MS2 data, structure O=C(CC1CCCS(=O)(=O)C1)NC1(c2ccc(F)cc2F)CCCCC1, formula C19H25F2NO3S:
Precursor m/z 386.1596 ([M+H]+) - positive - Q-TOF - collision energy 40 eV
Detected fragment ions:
mz,intensity,formula
127.0361,100,C7H5F2+
175.0429,54,C7H11O3S+
147.0481,24,C6H11O2S+
195.0985,11,C12H13F2+
153.0517,5,C9H7F2+
81.0709,3,C6H9+
Collision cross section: 184.5
